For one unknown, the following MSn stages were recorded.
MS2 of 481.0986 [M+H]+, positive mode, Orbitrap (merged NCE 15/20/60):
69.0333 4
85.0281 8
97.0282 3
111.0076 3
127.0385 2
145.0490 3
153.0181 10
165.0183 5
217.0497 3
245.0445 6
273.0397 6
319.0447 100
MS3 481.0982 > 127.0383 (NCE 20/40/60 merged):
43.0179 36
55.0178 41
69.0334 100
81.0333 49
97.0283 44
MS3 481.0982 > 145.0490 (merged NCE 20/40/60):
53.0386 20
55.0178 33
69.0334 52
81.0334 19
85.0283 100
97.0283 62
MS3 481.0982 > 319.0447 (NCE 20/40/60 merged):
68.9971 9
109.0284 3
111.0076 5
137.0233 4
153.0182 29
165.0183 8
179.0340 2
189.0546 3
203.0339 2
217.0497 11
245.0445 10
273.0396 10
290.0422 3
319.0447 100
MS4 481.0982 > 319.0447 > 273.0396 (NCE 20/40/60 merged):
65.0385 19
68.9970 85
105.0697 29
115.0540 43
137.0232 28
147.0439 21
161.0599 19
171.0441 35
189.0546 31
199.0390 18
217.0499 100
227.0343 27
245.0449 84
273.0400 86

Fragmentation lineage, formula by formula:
C21H21O13+ -(C15H14O10)-> C6H7O3+
C21H21O13+ -(C15H12O9)-> C6H9O4+
C21H21O13+ -(C6H10O5)-> C15H11O8+ -(CH2O2)-> C14H9O6+
Q: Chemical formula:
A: C21H20O13
Q: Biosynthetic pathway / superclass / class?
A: Shikimates and Phenylpropanoids > Flavonoids
Q: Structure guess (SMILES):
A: O=c1c(OC2OC(CO)C(O)C(O)C2O)c(-c2cc(O)c(O)c(O)c2)oc2cc(O)cc(O)c12
Q: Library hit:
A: myricetin-3-O-hexoside
